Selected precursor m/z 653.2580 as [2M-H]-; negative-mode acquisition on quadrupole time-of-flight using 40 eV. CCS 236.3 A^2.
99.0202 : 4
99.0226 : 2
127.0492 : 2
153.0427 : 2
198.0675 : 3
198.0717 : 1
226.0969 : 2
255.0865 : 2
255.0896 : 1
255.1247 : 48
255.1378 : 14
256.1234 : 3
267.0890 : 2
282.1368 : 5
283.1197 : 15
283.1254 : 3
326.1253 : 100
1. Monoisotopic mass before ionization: 327.1331
2. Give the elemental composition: C16H17N5O3
3. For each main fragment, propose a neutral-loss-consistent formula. 326.1253 C16H16N5O3-; 283.1197 C15H15N4O2-; 282.1368 C15H16N5O-; 255.1247 C14H15N4O-; 99.0202 C3H3N2O2-
4. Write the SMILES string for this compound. c1(-c2ccc(CNC(=O)CCC3NC(=O)NC3=O)cc2)ccn[nH]1
